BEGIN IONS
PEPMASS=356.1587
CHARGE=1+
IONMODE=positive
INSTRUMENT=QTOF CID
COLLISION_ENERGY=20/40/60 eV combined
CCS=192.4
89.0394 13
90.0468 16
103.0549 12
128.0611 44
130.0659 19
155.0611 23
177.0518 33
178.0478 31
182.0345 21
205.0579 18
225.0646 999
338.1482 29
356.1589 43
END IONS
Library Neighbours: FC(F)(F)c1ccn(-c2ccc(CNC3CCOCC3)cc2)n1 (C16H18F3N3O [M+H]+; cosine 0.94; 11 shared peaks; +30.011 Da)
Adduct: [M+H]+
Formula: C17H20F3N3O2
Groups: alcohol; secondary amine; benzene ring; pyrazole; trifluoromethyl
Smiles: C(NCc1ccc(-n2ccc(C(F)(F)F)n2)cc1)C1(O)CCOCC1
